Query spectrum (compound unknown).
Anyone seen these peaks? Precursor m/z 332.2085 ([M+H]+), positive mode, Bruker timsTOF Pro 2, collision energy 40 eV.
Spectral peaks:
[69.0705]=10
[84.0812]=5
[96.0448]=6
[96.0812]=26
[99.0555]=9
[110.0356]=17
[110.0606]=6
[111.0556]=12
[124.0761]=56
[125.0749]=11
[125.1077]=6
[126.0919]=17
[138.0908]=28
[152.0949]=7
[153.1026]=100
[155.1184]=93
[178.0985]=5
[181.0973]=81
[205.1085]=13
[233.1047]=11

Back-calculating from [M+H]+, 332.2085 - 1.0073 yields a neutral mass of 331.2012 Da.
Of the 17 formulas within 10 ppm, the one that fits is C17H25N5O2 (+1.2 ppm, RDBE 8).
The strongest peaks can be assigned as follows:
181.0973 C9H13N2O2+, loss of C8H13N3
155.1184 C8H15N2O+, loss of C9H11N3O
153.1026 C8H13N2O+, loss of C9H13N3O
138.0908 C8H12NO+, loss of C9H14N4O
124.0761 C7H10NO+, loss of C10H16N4O
Suggested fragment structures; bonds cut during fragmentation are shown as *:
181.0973 *C(=O)N1CCCC2C(=O)N(C)CC21
155.1184 *N1CCCC2C(=O)N(C)CC21
153.1026 *N1CCCC2C(=O)N(C)CC21
138.0908 *CCCC1C(=O)N(C)CC1*
Formula C17H25N5O2 - structure CC(C1CC1)n1cc(NC(=O)N2CCCC3C(=O)N(C)CC32)cn1.
